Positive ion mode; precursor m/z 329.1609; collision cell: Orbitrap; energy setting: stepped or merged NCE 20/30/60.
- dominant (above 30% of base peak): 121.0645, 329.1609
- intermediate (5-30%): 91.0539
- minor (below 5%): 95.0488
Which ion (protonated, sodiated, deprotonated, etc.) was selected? [M+H]+
Anyone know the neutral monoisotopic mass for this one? 328.1535
Which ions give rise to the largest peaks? 121.0645 C8H9O+, 95.0488 C6H7O+, 91.0539 C7H7+
Elemental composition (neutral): C17H20N4O3
Substructures: amide; methoxy; benzene ring; morpholine; pyrimidine
Molecular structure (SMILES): COc1cccc(CNC(=O)c2cc(N3CCOCC3)ncn2)c1
